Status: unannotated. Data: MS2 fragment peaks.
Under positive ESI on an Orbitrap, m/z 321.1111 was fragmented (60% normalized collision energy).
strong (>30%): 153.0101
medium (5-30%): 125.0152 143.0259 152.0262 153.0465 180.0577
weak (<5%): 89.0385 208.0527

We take [M+H]+, so the intact neutral weighs 321.1111 - 1.0073 = 320.1038 Da.
A 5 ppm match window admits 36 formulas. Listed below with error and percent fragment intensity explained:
C14H17N4O3P 0.0 ppm, 100%
C15H17ClN4O2 -0.6 ppm, 100%
C10H14F2N6O4 -2.0 ppm, 100%
C11H18FN4O4P -3.6 ppm, 100%
Fragment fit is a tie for C15H17ClN4O2 and C14H17N4O3P. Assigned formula C15H17ClN4O2 (-0.6 ppm, RDBE 9).
Fragment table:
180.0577 C10H11ClN+, loss of C5H7N3O2
153.0101 C8H6ClO+, loss of C7H12N4O
152.0262 C8H7ClN+, loss of C7H11N3O2
125.0152 C7H6Cl+, loss of C8H12N4O2; chlorobenzyl
Parts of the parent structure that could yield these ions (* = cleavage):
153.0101 *C(=O)c1ccc(Cl)c(C)c1
125.0152 *c1ccc(Cl)c(C)c1
With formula C15H17ClN4O2, the structure that explains the spectrum is c1cc(Cl)c(C)cc1C(=O)NC(C)(Cn1cccn1)C(N)=O.
